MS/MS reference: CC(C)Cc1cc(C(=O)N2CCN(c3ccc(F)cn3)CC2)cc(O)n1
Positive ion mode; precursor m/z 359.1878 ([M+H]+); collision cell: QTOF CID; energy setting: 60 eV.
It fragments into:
66.0346=0.10 77.0392=0.08 79.0551=0.15 80.0502=0.12 84.0815=0.47 91.0549=0.27 94.0294=1.00 96.0250=0.10(C5H3FN+) 105.0704=0.19 107.0735=0.15 107.0863=0.10 108.0449=0.19(C6H6NO+) 122.0968=0.08(C8H12N+) 125.0513=0.08(C6H6FN2+) 139.0666=0.08(C7H8FN2+) 150.0922=0.12
Collision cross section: 191.5
